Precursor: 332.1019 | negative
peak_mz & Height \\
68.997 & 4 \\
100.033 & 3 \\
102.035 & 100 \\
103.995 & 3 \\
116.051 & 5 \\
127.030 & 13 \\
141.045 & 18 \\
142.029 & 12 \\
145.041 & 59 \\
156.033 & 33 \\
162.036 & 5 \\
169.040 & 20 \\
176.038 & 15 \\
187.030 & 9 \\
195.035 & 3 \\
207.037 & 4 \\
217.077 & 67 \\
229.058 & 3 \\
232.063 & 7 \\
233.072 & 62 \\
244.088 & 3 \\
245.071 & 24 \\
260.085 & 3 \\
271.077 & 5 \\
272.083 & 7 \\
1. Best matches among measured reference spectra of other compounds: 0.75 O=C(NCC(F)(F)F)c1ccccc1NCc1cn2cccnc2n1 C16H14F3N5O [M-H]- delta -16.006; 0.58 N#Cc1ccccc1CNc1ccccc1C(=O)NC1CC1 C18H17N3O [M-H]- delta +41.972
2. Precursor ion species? [M-H]-
3. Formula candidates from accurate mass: C17H14F3N3O (+0.8 ppm), C11H19N5O5S (-4.5 ppm), C11H19ClF3N3O3 (+7.4 ppm), C9H16ClN9O3 (+8.1 ppm), C13H21Cl2N5O (-9.4 ppm); 70 CHNOPSFCl formulas within 10 ppm
4. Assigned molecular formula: C17H14F3N3O
5. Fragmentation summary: 245.071 C16H9N2O-; 233.072 C15H9N2O-; 217.077 C15H9N2-; 145.041 C8H5N2O-; 102.035 C7H4N-
6. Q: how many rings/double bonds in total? 11
7. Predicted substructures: amide; aniline nitrogen; nitrile; benzene ring; trifluoromethyl
8. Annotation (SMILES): c1(NCc2ccccc2C#N)ccccc1C(=O)NCC(F)(F)F
9. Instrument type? Bruker timsTOF Pro 2
10. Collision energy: 40 eV
11. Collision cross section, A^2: 172.9
